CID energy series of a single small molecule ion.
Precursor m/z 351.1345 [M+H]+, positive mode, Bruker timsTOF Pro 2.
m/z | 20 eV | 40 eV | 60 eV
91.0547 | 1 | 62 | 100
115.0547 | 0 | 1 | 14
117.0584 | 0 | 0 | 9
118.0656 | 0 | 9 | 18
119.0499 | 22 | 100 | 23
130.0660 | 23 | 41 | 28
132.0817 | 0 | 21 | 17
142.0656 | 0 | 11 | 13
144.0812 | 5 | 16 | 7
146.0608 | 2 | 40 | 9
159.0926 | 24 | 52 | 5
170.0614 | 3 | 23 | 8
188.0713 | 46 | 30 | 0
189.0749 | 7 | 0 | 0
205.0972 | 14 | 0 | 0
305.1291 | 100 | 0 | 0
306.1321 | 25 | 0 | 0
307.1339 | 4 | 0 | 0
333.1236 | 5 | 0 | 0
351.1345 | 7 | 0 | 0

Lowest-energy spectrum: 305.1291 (C19H17N2O2+) on top. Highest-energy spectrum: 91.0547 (C7H7+) on top.
1. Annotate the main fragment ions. 305.1291 C19H17N2O2+, 205.0972 C11H13N2O2+, 188.0713 C11H10NO2+, 170.0614 C11H8NO+, 159.0926 C10H11N2+, 146.0608 C9H8NO+, 144.0812 C10H10N+, 142.0656 C10H8N+
2. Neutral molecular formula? C20H18N2O4
3. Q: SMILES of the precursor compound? O=C(O)C(Cc1c[nH]c2ccccc12)NC(=O)C1COc2ccccc21
